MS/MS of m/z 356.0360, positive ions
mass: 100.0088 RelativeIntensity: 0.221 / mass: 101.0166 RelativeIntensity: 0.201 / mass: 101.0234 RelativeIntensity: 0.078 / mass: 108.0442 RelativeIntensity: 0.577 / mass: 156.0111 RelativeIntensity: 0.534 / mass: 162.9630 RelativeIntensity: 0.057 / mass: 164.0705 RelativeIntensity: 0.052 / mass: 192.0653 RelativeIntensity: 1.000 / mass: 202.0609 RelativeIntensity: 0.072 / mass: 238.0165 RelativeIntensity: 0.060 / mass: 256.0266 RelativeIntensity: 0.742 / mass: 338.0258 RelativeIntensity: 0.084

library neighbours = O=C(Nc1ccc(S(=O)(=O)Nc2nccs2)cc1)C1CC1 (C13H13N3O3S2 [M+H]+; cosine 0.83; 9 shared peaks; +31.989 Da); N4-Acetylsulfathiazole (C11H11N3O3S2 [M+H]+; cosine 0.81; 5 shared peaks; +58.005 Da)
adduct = [M+H]+
formula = C13H13N3O5S2
precursor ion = C13H14N3O5S2+
class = Benzenesulfonamides
smiles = O=C(O)CCC(=O)Nc1ccc(S(=O)(=O)Nc2nccs2)cc1
name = succinylsulfathiazole
instrument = Orbitrap ID-X
collision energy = NCE 30%
